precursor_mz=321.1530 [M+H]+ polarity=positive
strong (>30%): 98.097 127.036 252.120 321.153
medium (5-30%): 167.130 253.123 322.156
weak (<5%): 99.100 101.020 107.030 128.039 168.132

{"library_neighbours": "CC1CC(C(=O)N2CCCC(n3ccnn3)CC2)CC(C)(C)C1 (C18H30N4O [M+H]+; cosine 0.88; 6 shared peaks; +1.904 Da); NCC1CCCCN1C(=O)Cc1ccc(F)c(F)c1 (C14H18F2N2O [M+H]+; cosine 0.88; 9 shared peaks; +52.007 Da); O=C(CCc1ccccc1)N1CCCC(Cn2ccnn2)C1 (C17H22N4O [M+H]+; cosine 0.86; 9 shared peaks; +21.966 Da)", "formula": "C16H18F2N4O", "smiles": "O=C(Cc1c(F)cccc1F)N1CCCC(Cn2cncn2)C1", "instrument": "Bruker timsTOF Pro 2", "collision_energy": "stepped 20/40/60 eV", "ccs": "169.2"}
